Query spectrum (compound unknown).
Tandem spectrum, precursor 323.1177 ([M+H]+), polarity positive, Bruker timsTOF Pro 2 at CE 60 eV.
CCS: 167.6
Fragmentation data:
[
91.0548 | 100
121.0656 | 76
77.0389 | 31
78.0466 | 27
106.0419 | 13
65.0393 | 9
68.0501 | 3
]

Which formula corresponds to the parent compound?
C14H18N4O3S
What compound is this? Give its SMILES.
COc1cccc(CS(=O)(=O)NC2CCCn3ncnc32)c1
Putative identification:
1-(3-methoxyphenyl)-N-{5H,6H,7H,8H-[1,2,4]triazolo[1,5-a]pyridin-8-yl}methanesulfonamide
